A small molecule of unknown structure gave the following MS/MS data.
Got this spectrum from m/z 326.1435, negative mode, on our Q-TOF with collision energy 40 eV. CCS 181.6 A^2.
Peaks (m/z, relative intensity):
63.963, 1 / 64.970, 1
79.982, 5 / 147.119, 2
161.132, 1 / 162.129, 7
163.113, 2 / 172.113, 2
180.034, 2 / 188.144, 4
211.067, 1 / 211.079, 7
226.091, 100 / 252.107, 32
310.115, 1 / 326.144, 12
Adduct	[M-H]-
Neutral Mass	327.1504
Precursor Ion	C16H24NO4S-
Fragments	252.107 C13H18NO2S-, 226.091 C11H16NO2S-, 211.079 C11H15O2S-, 79.982 H2NO2S-
Neutral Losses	C3H6O2 (C3H6O2 (methyl acetate or propionic acid)) to 252.107
Formula	C16H25NO4S
Rdbe	5
Groups	alcohol; sulfonamide; benzene ring
Name	5-tert-butyl-N-[(3R,4S)-3,4-dihydroxycyclopentyl]-2-methylbenzene-1-sulfonamide
Smiles	Cc1ccc(C(C)(C)C)cc1S(=O)(=O)NC1CC(O)C(O)C1
